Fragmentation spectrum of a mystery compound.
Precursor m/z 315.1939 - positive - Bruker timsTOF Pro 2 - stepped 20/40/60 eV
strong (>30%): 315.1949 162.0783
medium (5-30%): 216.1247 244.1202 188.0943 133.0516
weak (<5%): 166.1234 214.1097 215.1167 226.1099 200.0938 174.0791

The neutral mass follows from [M+H]+ as 315.1939 - 1.0073 = 314.1866 Da.
At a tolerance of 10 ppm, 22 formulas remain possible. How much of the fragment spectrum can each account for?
C14H27N4O2P -1.7 ppm, 93%
C15H27ClN4O -2.3 ppm, 93%
C16H22N6O +3.5 ppm, 100%
Fragment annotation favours C16H22N6O, with a +3.5 ppm error and RDBE of 9.
Given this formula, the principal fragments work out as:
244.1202 C12H14N5O+, loss of pyrrolidine (C4H9N)
216.1247 C11H14N5+, loss of C5H9NO
188.0943 C9H10N5+, loss of C7H13NO
166.1234 C10H16NO+, loss of C6H7N5
162.0783 C7H8N5+, loss of C9H15NO
133.0516 C6H5N4+, loss of C10H18N2O
Fragment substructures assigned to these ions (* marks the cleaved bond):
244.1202 *C(=O)C1CCN(c2ncnc3c2cnn3C)CC1
216.1247 *C1CCN(c2ncnc3c2cnn3C)CC1
166.1234 *CCC(CC*)C(=O)N1CCCC1
133.0516 *c1ncnc2c1cnn2C
The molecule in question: 1-{1-methyl-1H-pyrazolo[3,4-d]pyrimidin-4-yl}-4-(pyrrolidine-1-carbonyl)piperidine (C16H22N6O), SMILES Cn1ncc2c(N3CCC(C(=O)N4CCCC4)CC3)ncnc21.
